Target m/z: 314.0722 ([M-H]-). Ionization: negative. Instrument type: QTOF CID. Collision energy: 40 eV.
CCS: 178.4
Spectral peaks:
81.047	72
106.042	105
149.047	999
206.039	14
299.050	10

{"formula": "C14H13N5O2S", "smiles": "COc1ccc(-c2nsc(NC(=O)c3cnn(C)c3)n2)cc1"}
